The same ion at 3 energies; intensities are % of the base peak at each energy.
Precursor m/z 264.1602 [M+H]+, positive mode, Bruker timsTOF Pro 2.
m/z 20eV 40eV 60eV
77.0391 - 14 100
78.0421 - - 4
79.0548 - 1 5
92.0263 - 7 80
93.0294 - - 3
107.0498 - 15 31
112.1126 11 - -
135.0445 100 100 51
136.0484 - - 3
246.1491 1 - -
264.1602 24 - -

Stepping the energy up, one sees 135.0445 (C8H7O2+) lose its lead to 77.0391 (C6H5+).
Determine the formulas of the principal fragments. 135.0445 C8H7O2+, 112.1126 C7H14N+, 107.0498 C7H7O+, 92.0263 C6H4O+, 77.0391 C6H5+
Which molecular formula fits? C15H21NO3
Translate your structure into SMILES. C1(CO)C(C)CCCN1C(=O)c1ccc(OC)cc1
